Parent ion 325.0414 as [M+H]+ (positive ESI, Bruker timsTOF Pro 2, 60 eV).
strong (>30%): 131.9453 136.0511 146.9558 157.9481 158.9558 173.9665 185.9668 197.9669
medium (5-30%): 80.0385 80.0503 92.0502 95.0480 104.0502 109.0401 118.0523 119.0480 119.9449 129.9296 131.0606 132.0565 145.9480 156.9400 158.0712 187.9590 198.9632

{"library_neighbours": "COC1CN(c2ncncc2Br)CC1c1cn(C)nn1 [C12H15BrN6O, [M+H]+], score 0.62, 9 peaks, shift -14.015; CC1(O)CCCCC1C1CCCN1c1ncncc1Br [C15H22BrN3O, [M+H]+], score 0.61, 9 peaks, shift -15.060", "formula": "C11H13BrN6O", "smiles": "COC1CN(c2ncncc2Br)CC1c1c[nH]nn1"}
